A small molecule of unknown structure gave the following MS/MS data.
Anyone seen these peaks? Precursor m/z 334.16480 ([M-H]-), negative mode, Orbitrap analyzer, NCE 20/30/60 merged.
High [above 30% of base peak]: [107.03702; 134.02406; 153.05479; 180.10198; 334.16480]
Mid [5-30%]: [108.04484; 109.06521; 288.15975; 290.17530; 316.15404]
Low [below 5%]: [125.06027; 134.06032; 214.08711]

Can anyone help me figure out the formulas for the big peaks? 316.15404 C18H22NO4-; 290.17530 C17H24NO3-; 180.10198 C10H14NO2-; 153.05479 C8H9O3-; 134.02406 C7H4NO2-; 109.06521 C7H9O-; 108.04484 C6H6NO-; 107.03702 C6H5NO-. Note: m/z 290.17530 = C17H24NO3-. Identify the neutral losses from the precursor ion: H2O (water) to 316.15404, CO2 (carbon dioxide) to 290.17530. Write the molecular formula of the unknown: C18H25NO5. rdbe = 7. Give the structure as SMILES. c1cc(NC(=O)C2CCCCC2C(=O)O)cc(OCCOCC)c1.
